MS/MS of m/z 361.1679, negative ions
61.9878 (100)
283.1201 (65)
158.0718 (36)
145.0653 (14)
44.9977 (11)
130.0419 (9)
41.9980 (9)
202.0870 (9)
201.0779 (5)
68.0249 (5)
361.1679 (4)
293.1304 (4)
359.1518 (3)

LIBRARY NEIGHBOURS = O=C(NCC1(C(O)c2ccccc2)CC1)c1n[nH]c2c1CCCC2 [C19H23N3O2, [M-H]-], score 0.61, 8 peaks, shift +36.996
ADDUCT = [M-H]-
CANDIDATE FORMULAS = C21H22N4O2 (+2.5 ppm), C12H29Cl2FN6O (-3.4 ppm), C15H29F3O4S (+3.6 ppm); 33 CHNOPSFCl formulas within 5 ppm
FORMULA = C21H22N4O2
FRAGMENTS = 283.1201 C15H15N4O2-; 202.0870 C12H12NO2-; 201.0779 C10H9N4O-; 158.0718 C9H8N3-; 41.9980 CNO-
NEUTRAL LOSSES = C6H6 (benzene) to 283.1201
SMILES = Cn1cc(C(=O)NCC2(C(O)c3ccccc3)CC2)c(-c2cccnc2)n1
INSTRUMENT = Orbitrap ID-X
COLLISION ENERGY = NCE 30%
